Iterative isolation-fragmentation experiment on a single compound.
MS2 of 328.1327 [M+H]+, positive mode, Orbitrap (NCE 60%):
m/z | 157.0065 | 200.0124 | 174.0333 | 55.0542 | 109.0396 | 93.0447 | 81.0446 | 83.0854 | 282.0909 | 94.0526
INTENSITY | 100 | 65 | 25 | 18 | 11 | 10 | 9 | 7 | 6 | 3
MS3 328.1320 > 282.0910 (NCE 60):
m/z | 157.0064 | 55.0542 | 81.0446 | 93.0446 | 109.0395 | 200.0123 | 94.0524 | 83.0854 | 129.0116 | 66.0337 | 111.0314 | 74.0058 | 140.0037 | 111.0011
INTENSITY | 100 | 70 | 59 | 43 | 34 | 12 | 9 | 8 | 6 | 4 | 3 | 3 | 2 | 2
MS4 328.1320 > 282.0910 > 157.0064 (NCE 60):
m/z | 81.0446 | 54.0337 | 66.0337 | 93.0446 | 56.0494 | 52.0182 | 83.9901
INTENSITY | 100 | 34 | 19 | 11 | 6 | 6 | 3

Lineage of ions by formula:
C14H22N3O4S+ -(C2H6O)-> C12H16N3O3S+ -(C7H11NO)-> C5H5N2O2S+
Formula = C14H21N3O4S
Smiles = CCOC(=O)NS(=O)(=O)c1cnccc1NC1CCCCC1
Name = ethyl [4-(cyclohexylamino)-3-pyridinyl]sulfonylcarbamate
